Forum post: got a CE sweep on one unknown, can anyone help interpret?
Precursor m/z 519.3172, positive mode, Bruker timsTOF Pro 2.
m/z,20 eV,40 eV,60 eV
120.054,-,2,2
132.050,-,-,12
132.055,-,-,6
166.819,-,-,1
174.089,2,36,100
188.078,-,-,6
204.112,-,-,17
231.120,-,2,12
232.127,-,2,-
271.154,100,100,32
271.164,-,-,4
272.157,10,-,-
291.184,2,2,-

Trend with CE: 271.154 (C13H20N4NaO+) dominant early, 174.089 (C9H13NNaO+) dominant late.
{"adduct": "[2M+Na]+", "formula": "C13H20N4O", "smiles": "CC#CCN1CCCC(O)(Cc2nncn2C)C1"}
